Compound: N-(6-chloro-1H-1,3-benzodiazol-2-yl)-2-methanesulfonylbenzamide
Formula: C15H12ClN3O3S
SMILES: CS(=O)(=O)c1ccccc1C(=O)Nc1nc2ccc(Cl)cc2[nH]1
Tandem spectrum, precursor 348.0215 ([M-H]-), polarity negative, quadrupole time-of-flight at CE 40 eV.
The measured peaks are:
{"peaks": [[268.028, 15], [192.003, 2], [191.997, 9], [180.997, 77], [166.018, 100], [130.041, 3], [78.987, 3]]}
CCS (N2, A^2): 178.2
